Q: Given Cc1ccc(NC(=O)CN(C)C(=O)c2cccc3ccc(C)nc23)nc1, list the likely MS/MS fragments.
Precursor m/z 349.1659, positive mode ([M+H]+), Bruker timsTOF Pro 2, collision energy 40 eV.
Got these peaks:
picco 115.0547 int. 40
picco 142.0659 int. 114 [C10H8N+]
picco 170.0607 int. 1000 [C11H8NO+]
picco 241.0981 int. 21 [C14H13N2O2+]
picco 260.1193 int. 108
picco 262.1347 int. 26
